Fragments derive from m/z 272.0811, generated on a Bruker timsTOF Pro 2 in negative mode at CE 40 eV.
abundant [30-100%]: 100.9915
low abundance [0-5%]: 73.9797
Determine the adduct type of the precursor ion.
[M-H]-
Possible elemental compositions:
C8H19NO7S (+0.6 ppm), C11H16ClN3O3 (+1.3 ppm), C9H12FN5O4 (+3.8 ppm), C7H14F3N5OS (+4.6 ppm), C17H11N3O (-6.7 ppm); 26 CHNOPSFCl formulas within 10 ppm
Give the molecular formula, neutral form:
C11H16ClN3O3
Which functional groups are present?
carboxylic acid, amide, pyrazole, aryl chloride
What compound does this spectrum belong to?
2-[2-(4-chloro-1H-pyrazol-1-yl)-2-methylpropanamido]butanoic acid
Annotated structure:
CCC(NC(=O)C(C)(C)n1cc(Cl)cn1)C(=O)O
